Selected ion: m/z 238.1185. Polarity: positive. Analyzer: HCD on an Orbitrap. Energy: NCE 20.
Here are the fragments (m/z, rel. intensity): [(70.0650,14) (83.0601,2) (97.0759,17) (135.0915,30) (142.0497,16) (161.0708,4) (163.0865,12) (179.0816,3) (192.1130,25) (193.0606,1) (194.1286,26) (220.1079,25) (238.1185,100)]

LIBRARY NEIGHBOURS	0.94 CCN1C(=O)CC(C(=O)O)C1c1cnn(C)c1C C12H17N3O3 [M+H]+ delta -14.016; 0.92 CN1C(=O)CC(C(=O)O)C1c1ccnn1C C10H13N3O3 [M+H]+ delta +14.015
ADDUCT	[M+H]+
CANDIDATE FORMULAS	C9H17F2N3S (+0.4 ppm), C11H15N3O3 (-0.5 ppm), C6H16ClN7O (+3.1 ppm)
FORMULA	C11H15N3O3
PRECURSOR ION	C11H16N3O3+
RDBE	6
GROUPS	carboxylic acid, lactam, pyrazole
SMILES	O=C(O)C1CC(=O)N(C)C1c1cnn(C)c1C
